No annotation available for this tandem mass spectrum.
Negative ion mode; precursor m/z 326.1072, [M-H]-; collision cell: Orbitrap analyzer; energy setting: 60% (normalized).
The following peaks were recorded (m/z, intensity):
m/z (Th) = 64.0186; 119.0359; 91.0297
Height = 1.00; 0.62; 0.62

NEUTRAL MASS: 327.1140
PRECURSOR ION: C15H20NO5S-
FRAGMENTS: 64.0186 C4H2N-
FORMULA: C15H21NO5S
RDBE: 6
GROUPS: amide, sulfone, methoxy, benzene ring
SMILES: COc1ccc(OCC(=O)N(C)C2(C)CCS(=O)(=O)C2)cc1
